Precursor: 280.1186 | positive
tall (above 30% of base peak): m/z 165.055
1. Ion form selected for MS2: [M+H]+
2. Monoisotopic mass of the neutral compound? 279.1107
3. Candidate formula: C14H17NO5
4. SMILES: COc1ccc(C(=O)N2CCCC2C(=O)O)c(OC)c1
5. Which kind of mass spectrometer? Bruker timsTOF Pro 2
6. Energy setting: 20 eV
7. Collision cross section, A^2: 159.0
